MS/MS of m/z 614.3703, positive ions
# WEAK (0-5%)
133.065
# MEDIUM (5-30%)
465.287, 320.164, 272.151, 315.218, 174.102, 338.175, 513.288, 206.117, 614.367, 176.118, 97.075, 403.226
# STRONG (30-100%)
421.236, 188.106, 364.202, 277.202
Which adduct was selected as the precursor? [M+H]+. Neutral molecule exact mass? 613.3628. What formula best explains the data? C36H47N5O4. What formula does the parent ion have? C36H48N5O4+. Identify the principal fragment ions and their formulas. 465.287 C27H37N4O3+; 364.202 C22H26N3O2+; 338.175 C21H24NO3+; 320.164 C21H22NO2+; 315.218 C18H27N4O+; 277.202 C15H25N4O+; 188.106 C12H14NO+; 174.102 C10H12N3+. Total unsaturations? 16. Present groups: amide; alcohol; tertiary amine; benzene ring; pyridine; piperazine. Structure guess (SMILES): CC(C)(C)NC(=O)C1CN(Cc2cccnc2)CCN1CC(O)CC(Cc1ccccc1)C(=O)NC1c2ccccc2CC1O. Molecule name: indinavir. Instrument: Orbitrap ID-X. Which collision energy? 30% (normalized).
